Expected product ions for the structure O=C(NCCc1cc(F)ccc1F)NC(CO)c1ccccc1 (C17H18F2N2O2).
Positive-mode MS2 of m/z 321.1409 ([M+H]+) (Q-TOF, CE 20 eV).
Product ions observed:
s 30-100%:
121.065	201.084
m 5-30%:
103.055	120.081	138.092	141.052	158.078
w 0-5%:
321.141
CCS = 170.5
